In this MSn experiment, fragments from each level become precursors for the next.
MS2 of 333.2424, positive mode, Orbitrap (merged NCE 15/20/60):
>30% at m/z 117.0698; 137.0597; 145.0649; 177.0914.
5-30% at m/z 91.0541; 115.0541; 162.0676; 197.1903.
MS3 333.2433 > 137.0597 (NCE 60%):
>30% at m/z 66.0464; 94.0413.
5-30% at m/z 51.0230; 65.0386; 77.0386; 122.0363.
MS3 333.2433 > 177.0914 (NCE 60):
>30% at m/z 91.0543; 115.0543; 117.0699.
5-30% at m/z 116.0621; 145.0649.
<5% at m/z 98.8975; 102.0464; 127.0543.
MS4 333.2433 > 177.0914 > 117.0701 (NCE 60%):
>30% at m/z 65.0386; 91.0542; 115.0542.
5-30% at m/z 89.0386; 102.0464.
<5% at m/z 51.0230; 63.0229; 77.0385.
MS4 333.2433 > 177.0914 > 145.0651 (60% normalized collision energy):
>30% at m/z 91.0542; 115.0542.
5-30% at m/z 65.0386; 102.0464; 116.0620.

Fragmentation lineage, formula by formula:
C21H33O3+ -(C13H24O)-> C8H9O2+
C21H33O3+ -(C10H20O)-> C11H13O2+ -(C2H4O2)-> C9H9+
C21H33O3+ -(C10H20O)-> C11H13O2+ -(CH4O)-> C10H9O+
What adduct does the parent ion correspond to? [M+H-H2O]+
Predicted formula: C21H34O4
Chemical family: Benzenoids > Phenols > Methoxyphenols
Which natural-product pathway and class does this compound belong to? Polyketides; Aromatic polyketides; Catechols with side chains
Name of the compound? 10-Gingerol
Structural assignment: CCCCCCCCCC(O)CC(=O)CCc1ccc(O)c(OC)c1
